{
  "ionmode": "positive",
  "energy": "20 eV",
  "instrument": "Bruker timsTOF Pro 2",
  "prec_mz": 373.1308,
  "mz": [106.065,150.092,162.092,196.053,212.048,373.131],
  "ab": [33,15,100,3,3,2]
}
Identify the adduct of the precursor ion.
[M+H]+
Precursor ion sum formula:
C20H22ClN2O3+
How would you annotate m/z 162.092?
C10H12NO+
Neutral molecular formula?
C20H21ClN2O3
Can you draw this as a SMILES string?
CCNC(=O)c1ccc(CNC(=O)Cc2cc(Cl)cc3c2OCC3)cc1
Putative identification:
4-{[2-(5-chloro-2,3-dihydro-1-benzofuran-7-yl)acetamido]methyl}-N-ethylbenzamide
